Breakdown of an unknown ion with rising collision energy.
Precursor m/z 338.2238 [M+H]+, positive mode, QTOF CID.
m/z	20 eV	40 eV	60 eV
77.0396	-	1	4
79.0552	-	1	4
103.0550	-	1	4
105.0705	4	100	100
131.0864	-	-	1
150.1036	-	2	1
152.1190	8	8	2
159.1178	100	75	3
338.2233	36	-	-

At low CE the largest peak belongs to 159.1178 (C12H15+); by high CE, 105.0705 (C8H9+) is largest.
Annotate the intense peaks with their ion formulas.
159.1178 C12H15+; 105.0705 C8H9+
Proposed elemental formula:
C21H27N3O
SMILES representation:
Cc1cccc(C2(C(=O)N3CCC(c4ccn[nH]4)CC3)CCCC2)c1
Annotated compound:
1-[1-(3-methylphenyl)cyclopentanecarbonyl]-4-(1H-pyrazol-5-yl)piperidine
